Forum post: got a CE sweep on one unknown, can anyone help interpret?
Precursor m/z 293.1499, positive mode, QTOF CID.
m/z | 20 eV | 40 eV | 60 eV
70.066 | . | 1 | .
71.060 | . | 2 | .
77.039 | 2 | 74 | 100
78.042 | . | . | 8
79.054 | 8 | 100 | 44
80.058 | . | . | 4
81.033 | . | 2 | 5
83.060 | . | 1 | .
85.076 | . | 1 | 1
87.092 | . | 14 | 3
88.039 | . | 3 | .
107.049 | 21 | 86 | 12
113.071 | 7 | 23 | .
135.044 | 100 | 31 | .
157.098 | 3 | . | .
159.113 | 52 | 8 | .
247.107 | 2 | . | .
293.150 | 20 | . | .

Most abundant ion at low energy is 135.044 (C8H7O2+); at high energy it is 77.039 (C6H5+).
Q: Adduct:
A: [M+H]+
Q: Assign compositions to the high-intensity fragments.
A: 159.113 C7H15N2O2+, 135.044 C8H7O2+, 113.071 C5H9N2O+, 107.049 C7H7O+, 87.092 C4H11N2+, 79.054 C6H7+, 77.039 C6H5+
Q: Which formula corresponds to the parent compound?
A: C15H20N2O4
Q: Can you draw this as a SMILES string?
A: CCOC(=O)N1CCN(C(=O)C2CC2c2ccco2)CC1
